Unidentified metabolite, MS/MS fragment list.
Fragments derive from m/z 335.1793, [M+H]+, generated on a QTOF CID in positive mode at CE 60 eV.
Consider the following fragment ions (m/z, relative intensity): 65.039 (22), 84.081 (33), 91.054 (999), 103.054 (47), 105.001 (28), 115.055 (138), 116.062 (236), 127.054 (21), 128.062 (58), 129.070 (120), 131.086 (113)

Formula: C18H26N2O2S
Smiles: O=S(=O)(C1CC1)N1CCC(NC2CC(c3ccccc3)C2)CC1
